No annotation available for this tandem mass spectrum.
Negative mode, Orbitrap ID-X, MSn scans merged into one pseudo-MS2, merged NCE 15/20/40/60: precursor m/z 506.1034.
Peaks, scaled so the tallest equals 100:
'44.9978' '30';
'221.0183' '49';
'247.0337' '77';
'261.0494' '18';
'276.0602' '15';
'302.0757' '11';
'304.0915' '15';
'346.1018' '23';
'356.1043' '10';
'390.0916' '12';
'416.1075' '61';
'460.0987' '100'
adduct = [M+HCOO]-
formula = C21H20FN3O6S
name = Prulifloxacin
smiles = c1c(N2CCN(Cc3oc(=O)oc3C)CC2)c(F)cc2c(=O)c(C(=O)O)c3n(c12)C(C)S3
